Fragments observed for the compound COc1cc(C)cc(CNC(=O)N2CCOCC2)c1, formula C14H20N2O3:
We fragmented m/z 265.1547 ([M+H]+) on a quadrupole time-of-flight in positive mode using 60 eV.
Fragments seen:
data <- data.frame(mz_array = c(77.0400, 79.0553, 88.0767, 91.0553, 103.0548, 105.0707, 120.0575, 135.0818),
  intensity_array = c(0.47, 0.27, 0.09, 1.00, 0.25, 0.21, 0.07, 0.35),
  ion = c("C6H5+", "C6H7+", "C4H10NO+", "C7H7+", "C8H7+", "C8H9+", "C8H8O+", "C9H11O+"))
